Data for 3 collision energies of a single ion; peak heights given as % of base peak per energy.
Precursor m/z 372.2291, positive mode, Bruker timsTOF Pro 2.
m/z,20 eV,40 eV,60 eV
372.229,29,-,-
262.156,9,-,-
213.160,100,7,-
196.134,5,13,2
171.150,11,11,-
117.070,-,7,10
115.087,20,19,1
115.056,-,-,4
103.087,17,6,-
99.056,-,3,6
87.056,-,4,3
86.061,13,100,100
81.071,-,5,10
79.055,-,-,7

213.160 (C11H21N2O2+) rules the low-energy spectrum, and 86.061 (C4H8NO+) rules the high-energy one.
Adduct: [M+H]+
Formula: C21H29N3O3
Smiles: CC(=O)N1CCN(C(=O)NC2Cc3ccccc3C2)CCC12CCOCC2
